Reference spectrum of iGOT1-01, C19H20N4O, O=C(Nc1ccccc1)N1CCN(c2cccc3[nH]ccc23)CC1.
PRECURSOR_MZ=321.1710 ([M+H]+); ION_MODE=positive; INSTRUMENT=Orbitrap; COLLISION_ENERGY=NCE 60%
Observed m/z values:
117.058/13 130.065/30 131.061/27 156.068/14 157.076/63
158.084/12 159.092/100 202.134/28
